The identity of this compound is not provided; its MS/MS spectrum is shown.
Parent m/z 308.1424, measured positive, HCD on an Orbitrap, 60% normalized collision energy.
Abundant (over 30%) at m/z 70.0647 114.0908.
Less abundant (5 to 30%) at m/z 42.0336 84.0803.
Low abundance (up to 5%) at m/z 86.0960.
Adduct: [M+H]+
Formula: C15H21N3O2S
Class: Benzimidazoles
Smiles: CCOc1ccc2nc(SCCN3CCOCC3)[nH]c2c1
Name: Fabomotizole
